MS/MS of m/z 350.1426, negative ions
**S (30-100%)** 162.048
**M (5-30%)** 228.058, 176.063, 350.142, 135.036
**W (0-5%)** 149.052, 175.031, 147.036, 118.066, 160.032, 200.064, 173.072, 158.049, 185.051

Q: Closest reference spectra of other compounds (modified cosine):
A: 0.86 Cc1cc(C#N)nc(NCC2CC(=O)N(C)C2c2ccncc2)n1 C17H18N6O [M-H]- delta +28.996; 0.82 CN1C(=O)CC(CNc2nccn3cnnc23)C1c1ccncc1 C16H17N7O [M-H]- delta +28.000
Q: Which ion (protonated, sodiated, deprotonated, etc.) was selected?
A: [M-H]-
Q: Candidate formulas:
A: C13H26ClN5O2S (+0.9 ppm), C19H18FN5O (+1.0 ppm), C19H26FNS2 (+2.3 ppm), C19H21N5S (-5.4 ppm), C19H23F2NOS (+8.6 ppm); 54 CHNOPSFCl formulas within 10 ppm
Q: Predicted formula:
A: C19H18FN5O
Q: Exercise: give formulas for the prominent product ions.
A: 228.058 C12H7FN3O-; 176.063 C9H7FN3-; 162.048 C8H5FN3-
Q: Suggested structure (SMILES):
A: CN1C(=O)CC(CNc2ncnc3ccc(F)cc23)C1c1ccncc1
Q: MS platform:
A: Bruker timsTOF Pro 2
Q: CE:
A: 40 eV
Q: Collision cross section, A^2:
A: 182.2
